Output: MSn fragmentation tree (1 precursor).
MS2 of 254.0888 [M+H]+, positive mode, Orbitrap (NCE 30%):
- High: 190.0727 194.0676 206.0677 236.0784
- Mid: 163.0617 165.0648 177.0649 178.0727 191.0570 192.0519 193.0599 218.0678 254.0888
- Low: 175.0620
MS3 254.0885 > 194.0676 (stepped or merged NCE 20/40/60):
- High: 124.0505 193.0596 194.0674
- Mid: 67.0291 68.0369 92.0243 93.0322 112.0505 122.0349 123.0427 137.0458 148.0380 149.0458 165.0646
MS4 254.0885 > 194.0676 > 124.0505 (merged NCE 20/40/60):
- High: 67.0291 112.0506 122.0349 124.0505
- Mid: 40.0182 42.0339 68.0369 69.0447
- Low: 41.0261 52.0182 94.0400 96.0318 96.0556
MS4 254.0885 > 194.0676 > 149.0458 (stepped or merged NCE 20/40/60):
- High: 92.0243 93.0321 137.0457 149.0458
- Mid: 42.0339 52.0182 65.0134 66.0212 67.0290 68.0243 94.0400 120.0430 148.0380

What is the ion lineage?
C9H12N5O4+ -(C2H4O2)-> C7H8N5O2+ -(CH3NO)-> C6H5N4O+
Formula: C9H11N5O4
Class: Pteridines and derivatives / Pterins and derivatives
Smiles: Nc1nc(=O)c2nc(C(O)C(O)CO)cnc2[nH]1
Name: neopterin
